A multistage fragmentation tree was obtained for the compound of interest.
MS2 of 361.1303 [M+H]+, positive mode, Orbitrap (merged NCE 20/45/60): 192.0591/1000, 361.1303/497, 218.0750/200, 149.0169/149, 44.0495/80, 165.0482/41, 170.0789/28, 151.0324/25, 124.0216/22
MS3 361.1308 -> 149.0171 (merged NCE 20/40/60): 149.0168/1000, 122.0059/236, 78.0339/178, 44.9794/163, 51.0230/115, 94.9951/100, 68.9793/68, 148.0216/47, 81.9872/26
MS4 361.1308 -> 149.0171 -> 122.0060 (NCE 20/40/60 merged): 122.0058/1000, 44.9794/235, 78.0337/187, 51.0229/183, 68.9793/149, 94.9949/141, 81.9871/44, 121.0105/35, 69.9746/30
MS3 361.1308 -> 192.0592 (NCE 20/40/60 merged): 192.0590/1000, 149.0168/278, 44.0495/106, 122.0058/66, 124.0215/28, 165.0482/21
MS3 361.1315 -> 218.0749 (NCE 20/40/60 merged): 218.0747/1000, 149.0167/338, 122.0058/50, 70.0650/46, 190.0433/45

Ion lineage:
C15H20F3N4OS+ -(C8H15F3N2O)-> C7H5N2S+ -(CHN)-> C6H4NS+
C15H20F3N4OS+ -(C6H10F3NO)-> C9H10N3S+
C15H20F3N4OS+ -(C4H8F3NO)-> C11H12N3S+
{"formula": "C15H19F3N4OS", "smiles": "Cc1cc2c(N3CCN(CC(C)(O)C(F)(F)F)CC3)ncnc2s1"}
